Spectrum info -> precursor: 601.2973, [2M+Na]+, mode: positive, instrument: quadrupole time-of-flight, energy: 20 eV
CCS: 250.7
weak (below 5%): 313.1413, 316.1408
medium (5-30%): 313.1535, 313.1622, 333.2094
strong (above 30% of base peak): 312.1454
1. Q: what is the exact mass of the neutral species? 289.1539
2. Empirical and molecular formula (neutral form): C14H19N5O2
